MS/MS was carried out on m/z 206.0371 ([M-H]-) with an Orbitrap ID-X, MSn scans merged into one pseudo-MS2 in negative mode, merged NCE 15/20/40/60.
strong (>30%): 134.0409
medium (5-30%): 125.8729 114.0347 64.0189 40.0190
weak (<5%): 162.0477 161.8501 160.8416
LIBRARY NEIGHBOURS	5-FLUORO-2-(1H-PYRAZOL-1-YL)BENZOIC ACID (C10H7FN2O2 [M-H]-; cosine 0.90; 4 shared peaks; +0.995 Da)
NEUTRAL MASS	207.0444
CANDIDATE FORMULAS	C9H6FN3O2 (-0.1 ppm), C10H10NO2P (-2.6 ppm), C11H10ClNO (-3.5 ppm)
FORMULA	C9H6FN3O2
PRECURSOR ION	C9H5FN3O2-
RDBE	8
GROUPS	carboxylic acid; benzene ring; aryl fluoride
NAME	1-(4-fluorophenyl)-1H-1,2,3-triazole-4-carboxylic acid
SMILES	C(=O)(O)c1cn(-c2ccc(F)cc2)nn1
